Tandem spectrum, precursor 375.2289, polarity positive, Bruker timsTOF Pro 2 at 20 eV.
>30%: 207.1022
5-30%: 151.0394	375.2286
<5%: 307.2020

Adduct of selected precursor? [M+H]+. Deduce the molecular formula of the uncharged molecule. C21H30N2O4. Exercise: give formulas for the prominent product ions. 207.1022 C12H15O3+, 151.0394 C8H7O3+. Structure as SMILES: COc1cc(C(=O)N2CCCN(C(=O)C3CC3)CC2)ccc1OCC(C)C.
